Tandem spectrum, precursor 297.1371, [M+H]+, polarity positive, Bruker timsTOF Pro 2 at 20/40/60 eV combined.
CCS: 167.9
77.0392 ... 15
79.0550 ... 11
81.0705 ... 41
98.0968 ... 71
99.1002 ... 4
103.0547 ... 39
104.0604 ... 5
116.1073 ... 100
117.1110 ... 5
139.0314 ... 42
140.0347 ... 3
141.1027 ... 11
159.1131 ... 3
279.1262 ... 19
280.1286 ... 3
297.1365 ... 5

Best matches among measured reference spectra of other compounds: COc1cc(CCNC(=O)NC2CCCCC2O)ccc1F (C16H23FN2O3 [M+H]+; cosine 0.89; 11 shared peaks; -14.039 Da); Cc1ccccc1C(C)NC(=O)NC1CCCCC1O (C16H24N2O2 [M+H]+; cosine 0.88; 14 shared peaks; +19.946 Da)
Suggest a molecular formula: C15H21ClN2O2
Structure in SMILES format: C1CCC(O)C1CNC(=O)NC(C)c1ccccc1Cl
